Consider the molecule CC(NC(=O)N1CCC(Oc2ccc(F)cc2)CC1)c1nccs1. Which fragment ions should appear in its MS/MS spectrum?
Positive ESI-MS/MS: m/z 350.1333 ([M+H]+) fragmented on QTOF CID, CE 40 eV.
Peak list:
<peaks>
84.0811 / 0.12 C5H10N+
95.0294 / 0.02 C6H4F+
110.0606 / 0.03
112.0219 / 1.00 C5H6NS+
125.0404 / 0.04 C7H6FO+
151.0556 / 0.03 C9H8FO+
155.0277 / 0.09 C6H7N2OS+
194.0616 / 0.04 C10H9FNO2+
196.1139 / 0.05 C11H15FNO+
222.0922 / 0.03 C12H13FNO2+
</peaks>
CCS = 186.7
